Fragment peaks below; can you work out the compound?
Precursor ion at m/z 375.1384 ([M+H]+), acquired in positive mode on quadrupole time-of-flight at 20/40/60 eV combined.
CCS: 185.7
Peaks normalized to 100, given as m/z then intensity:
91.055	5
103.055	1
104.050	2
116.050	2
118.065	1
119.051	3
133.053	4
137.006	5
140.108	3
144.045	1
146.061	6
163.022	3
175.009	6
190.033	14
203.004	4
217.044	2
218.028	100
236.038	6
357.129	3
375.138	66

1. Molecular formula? C19H22N2O4S
2. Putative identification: 3-{1-[2-(2-methoxyphenyl)-1,3-thiazole-4-carbonyl]piperidin-2-yl}propanoic acid
3. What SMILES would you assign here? COc1ccccc1-c1nc(C(=O)N2CCCCC2CCC(=O)O)cs1
